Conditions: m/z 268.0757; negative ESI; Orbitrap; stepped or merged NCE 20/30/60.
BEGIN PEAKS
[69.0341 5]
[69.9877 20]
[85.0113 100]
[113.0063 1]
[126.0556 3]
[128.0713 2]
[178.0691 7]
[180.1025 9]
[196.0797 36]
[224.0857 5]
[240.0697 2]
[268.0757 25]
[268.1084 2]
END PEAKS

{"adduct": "[M-H]-", "candidate_formulas": "C14H11F4N (+0.8 ppm), C11H15N3O3S (-1.6 ppm), C8H13F2N3O5 (+2.4 ppm), C12H16NO4P (+4.8 ppm), C11H18ClF2NS (+4.9 ppm); 14 CHNOPSFCl formulas within 5 ppm", "formula": "C11H15N3O3S", "neutral_losses": "CO2 (carbon dioxide) to 224.0857", "smiles": "CCc1nnsc1C(=O)N1CCCC(C(=O)O)C1"}
